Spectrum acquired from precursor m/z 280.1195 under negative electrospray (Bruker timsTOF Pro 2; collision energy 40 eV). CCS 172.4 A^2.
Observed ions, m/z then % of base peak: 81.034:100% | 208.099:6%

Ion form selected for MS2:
[M-H]-
Formula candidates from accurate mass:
C15H23NS2 (-1.5 ppm), C14H19NO5 (+1.6 ppm), C15H15N5O (-3.1 ppm), C12H24FNOS2 (-5.5 ppm), C14H20ClN3O (-9.7 ppm); 15 CHNOPSFCl formulas within 10 ppm
Predicted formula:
C14H19NO5
Q: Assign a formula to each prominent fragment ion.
208.099 C11H14NO3-; 81.034 C5H5O-
Structure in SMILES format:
Cc1ccc(C(=O)N(CCC(=O)O)CC2CCCO2)o1
